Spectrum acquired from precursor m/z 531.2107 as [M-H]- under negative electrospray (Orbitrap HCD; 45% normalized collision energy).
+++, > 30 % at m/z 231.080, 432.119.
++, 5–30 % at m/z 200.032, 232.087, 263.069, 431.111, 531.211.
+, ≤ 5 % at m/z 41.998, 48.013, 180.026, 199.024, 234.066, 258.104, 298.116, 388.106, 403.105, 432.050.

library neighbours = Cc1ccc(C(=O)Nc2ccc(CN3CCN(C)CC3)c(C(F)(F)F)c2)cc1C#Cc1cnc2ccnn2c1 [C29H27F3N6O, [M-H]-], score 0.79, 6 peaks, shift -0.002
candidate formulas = C23H34F2N4O6S (+2.4 ppm), C25H32F4N2O6 (-3.1 ppm), C29H27F3N6O (-3.5 ppm), C21H29ClF4N10 (-4.0 ppm); 209 CHNOPSFCl formulas within 5 ppm
formula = C29H27F3N6O
groups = amide, tertiary amine, benzene ring, pyridine, piperazine, pyrazole, trifluoromethyl
smiles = Cc1ccc(C(=O)Nc2ccc(CN3CCN(C)CC3)c(C(F)(F)F)c2)cc1C#Cc1cnc2[nH]ncc2c1
